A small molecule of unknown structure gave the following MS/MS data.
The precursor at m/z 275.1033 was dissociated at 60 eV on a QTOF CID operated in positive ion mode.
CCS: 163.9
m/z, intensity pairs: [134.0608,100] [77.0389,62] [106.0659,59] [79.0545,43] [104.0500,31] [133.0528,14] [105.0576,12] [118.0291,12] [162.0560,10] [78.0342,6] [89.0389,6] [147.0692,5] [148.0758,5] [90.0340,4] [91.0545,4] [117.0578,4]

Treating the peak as [M+H]+ leaves a neutral of 275.1033 - 1.0073 = 274.0960 Da.
Only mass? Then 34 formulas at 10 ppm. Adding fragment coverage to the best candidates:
C14H14N2O4 +2.4 ppm, 100%
C8H15N6O3P +6.2 ppm, 100%
C12H11FN6O -6.6 ppm, 97%
Equal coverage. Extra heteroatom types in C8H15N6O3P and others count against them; C14H14N2O4 stands (+2.4 ppm, RDBE 9).
Subformula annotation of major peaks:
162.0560 C9H8NO2+, loss of C5H7NO2
134.0608 C8H8NO+, loss of C6H7NO3
133.0528 C8H7NO+, loss of C6H8NO3
118.0291 C7H4NO+, loss of C7H11NO3
106.0659 C7H8N+, loss of C7H7NO4
105.0576 C7H7N+, loss of C7H8NO4
104.0500 C7H6N+, loss of C7H9NO4
90.0340 C6H4N+, loss of C8H11NO4
78.0342 C5H4N+, loss of C9H11NO4
Putative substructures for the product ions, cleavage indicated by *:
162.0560 *C(=O)c1cc2nc(C)ccc2o1
134.0608 *c1cc2nc(C)ccc2o1
133.0528 *c1cc2nc(C)ccc2o1
118.0291 *c1ccc2oc(*)cc2n1
Compound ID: 1-{5-methylfuro[3,2-b]pyridine-2-carbonyl}pyrrolidine-2-carboxylic acid; molecular formula C14H14N2O4; SMILES OC(=O)C1CCCN1C(=O)c1cc2nc(C)ccc2o1
